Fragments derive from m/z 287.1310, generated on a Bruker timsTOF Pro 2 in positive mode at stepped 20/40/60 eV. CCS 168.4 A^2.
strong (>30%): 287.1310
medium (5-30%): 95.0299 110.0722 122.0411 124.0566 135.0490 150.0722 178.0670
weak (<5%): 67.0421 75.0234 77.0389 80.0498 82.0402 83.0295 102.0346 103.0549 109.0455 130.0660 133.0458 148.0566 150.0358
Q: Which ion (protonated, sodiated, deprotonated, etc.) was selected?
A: [M+H]+
Q: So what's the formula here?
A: C15H15FN4O
Q: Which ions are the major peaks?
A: 178.0670 C10H9FNO+; 150.0722 C9H9FN+; 124.0566 C7H7FN+; 122.0411 C7H5FN+; 95.0299 C6H4F+
Q: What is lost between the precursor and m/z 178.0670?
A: C5H7N3
Q: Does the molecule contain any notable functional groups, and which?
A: lactam; benzene ring; aryl fluoride
Q: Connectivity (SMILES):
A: O=C1C(n2cc(C3CC3)nn2)CCN1c1ccccc1F
Q: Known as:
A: 3-(4-cyclopropyl-1H-1,2,3-triazol-1-yl)-1-(2-fluorophenyl)pyrrolidin-2-one
